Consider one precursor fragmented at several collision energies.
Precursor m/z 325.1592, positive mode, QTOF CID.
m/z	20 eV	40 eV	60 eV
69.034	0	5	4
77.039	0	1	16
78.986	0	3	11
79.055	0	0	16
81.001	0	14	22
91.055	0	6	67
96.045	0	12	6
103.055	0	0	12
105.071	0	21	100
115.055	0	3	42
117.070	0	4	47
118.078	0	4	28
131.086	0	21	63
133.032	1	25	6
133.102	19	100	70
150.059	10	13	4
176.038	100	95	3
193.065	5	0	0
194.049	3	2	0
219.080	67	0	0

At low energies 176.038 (C6H10NO3S+) dominates the spectrum; 105.071 (C8H9+) does so at high energies.
How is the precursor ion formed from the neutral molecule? [M+H]+. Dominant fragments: 176.038 C6H10NO3S+; 150.059 C5H12NO2S+; 133.102 C10H13+; 133.032 C5H9O2S+; 131.086 C10H11+; 118.078 C9H10+; 117.070 C9H9+; 115.055 C9H7+. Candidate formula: C16H24N2O3S. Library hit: N-[1-(2,6-dimethylphenyl)ethyl]-3-methanesulfonylpyrrolidine-1-carboxamide. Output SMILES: Cc1cccc(C)c1C(C)NC(=O)N1CCC(S(C)(=O)=O)C1.
